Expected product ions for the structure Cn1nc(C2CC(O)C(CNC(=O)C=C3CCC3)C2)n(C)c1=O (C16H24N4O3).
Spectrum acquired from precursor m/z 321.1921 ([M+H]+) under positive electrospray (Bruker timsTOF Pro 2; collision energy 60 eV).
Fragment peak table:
#m/z (Th),INTENSITY %,Ion
67.0178,9,C4H3O+
77.0392,15,C6H5+
79.0552,12,C6H7+
95.0496,100,C6H7O+
114.0664,9,C4H8N3O+
126.0665,20,C5H8N3O+
135.0922,13,
140.0818,11,C6H10N3O+
164.0831,11,C8H10N3O+
177.0904,9,C11H13O2+
180.1132,13,C9H14N3O+
192.1137,23,C10H14N3O+
